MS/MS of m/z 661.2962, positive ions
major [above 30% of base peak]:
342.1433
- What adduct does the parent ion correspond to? [2M+Na]+
- Determine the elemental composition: C16H21N3O4
- Which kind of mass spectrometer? Bruker timsTOF Pro 2
- CE: 40 eV
- CCS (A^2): 239.8
